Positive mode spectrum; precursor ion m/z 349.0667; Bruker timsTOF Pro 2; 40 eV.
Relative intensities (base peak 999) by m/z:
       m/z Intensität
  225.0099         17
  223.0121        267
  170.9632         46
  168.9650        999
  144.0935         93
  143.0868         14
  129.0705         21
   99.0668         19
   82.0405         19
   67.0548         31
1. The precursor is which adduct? [M+H]+
2. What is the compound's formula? C15H17BrN4O
3. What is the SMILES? n1nc[nH]c1CNC(=O)C1(c2cccc(Br)c2)CCCC1
